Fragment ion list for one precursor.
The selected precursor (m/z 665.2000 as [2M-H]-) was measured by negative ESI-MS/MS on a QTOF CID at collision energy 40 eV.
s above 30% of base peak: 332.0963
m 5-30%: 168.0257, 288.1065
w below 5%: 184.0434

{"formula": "C17H19NO4S", "smiles": "Cc1cccc(N(C)S(=O)(=O)c2ccc(CCC(=O)O)cc2)c1"}
